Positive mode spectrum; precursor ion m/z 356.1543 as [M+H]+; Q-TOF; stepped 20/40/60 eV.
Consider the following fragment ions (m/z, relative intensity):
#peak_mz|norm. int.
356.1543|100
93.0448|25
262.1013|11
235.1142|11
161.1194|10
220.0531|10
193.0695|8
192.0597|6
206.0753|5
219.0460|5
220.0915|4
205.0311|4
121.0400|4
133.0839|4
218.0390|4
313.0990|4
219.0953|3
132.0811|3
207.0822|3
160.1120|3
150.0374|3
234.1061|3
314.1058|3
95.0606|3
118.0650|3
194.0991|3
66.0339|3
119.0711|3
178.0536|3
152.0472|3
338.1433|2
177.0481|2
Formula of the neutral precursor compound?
C18H21N5OS
Structure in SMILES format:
c1nc(C)cnc1C(=O)Nc1nc(-c2cc(C)n(CCC)c2C)cs1
